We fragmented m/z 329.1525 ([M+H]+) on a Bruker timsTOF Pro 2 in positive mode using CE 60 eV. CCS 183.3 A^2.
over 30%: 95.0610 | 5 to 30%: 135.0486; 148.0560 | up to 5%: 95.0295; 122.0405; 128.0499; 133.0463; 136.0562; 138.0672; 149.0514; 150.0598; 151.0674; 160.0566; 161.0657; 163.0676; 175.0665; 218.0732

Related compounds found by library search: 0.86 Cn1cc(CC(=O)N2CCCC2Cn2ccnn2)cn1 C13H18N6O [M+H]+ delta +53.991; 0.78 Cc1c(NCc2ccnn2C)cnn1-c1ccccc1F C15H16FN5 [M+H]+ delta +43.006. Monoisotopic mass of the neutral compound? 328.1448. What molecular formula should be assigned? C16H17FN6O. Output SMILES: Cc1cc(NC(=O)NCc2ccnn2C)nn1-c1cccc(F)c1. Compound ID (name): 3-[1-(3-fluorophenyl)-5-methyl-1H-pyrazol-3-yl]-1-[(1-methyl-1H-pyrazol-5-yl)methyl]urea.
